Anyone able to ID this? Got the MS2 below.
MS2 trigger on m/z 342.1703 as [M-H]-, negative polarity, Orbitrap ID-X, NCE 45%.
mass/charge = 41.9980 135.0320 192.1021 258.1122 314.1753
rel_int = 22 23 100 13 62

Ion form [M-H]-; neutral M computed as 342.1703 + 1.0073 = 343.1776.
Formula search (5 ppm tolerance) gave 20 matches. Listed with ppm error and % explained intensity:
C10H23F2N7O4 -1.1 ppm, 100%
C20H25NO4 -2.3 ppm, 100%
C13H25N7O2S -4.3 ppm, 94%
Result: C20H25NO4 (-2.3 ppm, RDBE 9). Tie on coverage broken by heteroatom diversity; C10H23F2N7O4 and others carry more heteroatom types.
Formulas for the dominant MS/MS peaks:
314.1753 C19H24NO3-, loss of carbon monoxide (CO)
258.1122 C15H16NO3-, loss of C5H8O
192.1021 C11H14NO2-, loss of C9H10O2
135.0320 C7H5NO2-, loss of C13H19O2
41.9980 CNO-, loss of C19H24O3; cyanate
Fragment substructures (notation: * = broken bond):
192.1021 *N(*)c1ccc(C(=O)OCCCC)cc1
Formula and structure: C20H25NO4; c1(N2C(=O)C3CCC(C)CC3C2=O)ccc(C(=O)OCCCC)cc1
